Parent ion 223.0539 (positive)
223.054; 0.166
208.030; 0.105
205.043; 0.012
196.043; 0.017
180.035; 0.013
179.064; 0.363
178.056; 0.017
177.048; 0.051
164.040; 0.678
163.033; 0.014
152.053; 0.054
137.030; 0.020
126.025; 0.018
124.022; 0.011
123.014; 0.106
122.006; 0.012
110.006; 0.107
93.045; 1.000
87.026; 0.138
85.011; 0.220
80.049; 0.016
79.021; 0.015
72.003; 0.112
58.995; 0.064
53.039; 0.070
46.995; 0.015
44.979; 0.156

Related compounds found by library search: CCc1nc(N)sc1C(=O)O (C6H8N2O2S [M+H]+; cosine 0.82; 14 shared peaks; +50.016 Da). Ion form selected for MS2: [M+H]+. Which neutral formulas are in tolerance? C10H7F5 (-0.8 ppm), C10H10N2O2S (+1.5 ppm), C7H11FN2O3S (-3.7 ppm), C8H12FO4P (+4.1 ppm); 8 CHNOPSFCl formulas within 5 ppm. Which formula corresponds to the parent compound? C10H10N2O2S. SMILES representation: CCc1nc(-n2cccc2)sc1C(=O)O. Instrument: Orbitrap ID-X. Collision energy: 45% (normalized).
